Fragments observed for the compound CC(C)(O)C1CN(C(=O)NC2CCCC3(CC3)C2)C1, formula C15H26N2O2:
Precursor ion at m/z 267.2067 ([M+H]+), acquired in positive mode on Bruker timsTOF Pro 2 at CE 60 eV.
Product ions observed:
BEGIN PEAKS
	110.061 -- 46 <C6H8NO+>
	109.101 -- 209 <C8H13+>
	107.085 -- 45 <C8H11+>
	98.097 -- 29 <C6H12N+>
	91.054 -- 47 <C7H7+>
	81.070 -- 358 <C6H9+>
	79.054 -- 285 <C6H7+>
	77.039 -- 108 <C6H5+>
	73.041 -- 59 <C2H5N2O+>
	69.070 -- 118 <C5H9+>
	67.054 -- 999 <C5H7+>
	65.039 -- 154 <C5H5+>
END PEAKS
